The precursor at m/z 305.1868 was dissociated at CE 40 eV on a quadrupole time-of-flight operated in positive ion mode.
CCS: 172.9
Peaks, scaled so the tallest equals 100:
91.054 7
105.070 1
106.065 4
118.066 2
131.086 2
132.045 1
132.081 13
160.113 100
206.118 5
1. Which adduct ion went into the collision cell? [M+H]+
2. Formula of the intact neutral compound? C17H24N2O3
3. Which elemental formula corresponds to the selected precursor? C17H25N2O3+
4. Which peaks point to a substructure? 91.054 = benzyl/tropylium
5. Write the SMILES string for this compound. COC(=O)CC(C)NC(=O)C(c1ccccc1)N1CCCC1
